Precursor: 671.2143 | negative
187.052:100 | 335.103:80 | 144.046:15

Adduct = [2M-H]-
Neutral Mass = 336.1110
Formula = C19H16N2O4
Precursor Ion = C38H31N4O8-
Name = 3-[(1-oxo-1,2-dihydroisoquinolin-3-yl)formamido]-2-phenylpropanoic acid
Smiles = O=C(NCC(C(=O)O)c1ccccc1)c1cc2ccccc2c(=O)[nH]1
Instrument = Bruker timsTOF Pro 2
Collision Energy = stepped 20/40/60 eV
Ccs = 247.6
